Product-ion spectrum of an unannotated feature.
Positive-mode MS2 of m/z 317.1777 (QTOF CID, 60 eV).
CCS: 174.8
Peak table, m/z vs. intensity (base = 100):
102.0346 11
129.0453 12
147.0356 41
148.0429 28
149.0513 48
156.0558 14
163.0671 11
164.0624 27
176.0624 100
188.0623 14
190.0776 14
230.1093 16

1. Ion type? [M+H]+
2. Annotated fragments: 176.0624 C9H7FN3+, 164.0624 C8H7FN3+, 149.0513 C8H6FN2+, 148.0429 C8H5FN2+, 147.0356 C8H4FN2+
3. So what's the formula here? C17H21FN4O
4. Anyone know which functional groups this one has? primary amine; aniline nitrogen; benzene ring; piperidine; pyrimidine; aryl fluoride
5. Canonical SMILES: NC1CCOC1C1CCN(c2ncnc3c(F)cccc23)CC1
